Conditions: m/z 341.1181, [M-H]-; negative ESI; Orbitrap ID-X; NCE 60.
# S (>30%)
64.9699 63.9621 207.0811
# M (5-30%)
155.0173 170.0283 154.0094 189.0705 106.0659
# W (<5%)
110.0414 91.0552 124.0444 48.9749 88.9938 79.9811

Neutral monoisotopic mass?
342.1249
Which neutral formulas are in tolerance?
C21H20F2S (0.0 ppm), C15H22N2O5S (+1.3 ppm), C18H21F3OS (-3.3 ppm), C10H23ClN6O3S (+3.8 ppm), C14H27ClO5S (-4.1 ppm); 39 CHNOPSFCl formulas within 5 ppm
Formula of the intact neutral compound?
C15H22N2O5S
Annotate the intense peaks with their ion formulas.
207.0811 C7H15N2O3S-; 64.9699 HO2S-; 63.9621 O2S-
What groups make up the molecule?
carboxylic acid, tertiary amine, sulfonamide, benzene ring
In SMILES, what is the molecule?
Cc1cc(C(=O)O)ccc1S(=O)(=O)NCCN1CCCOCC1
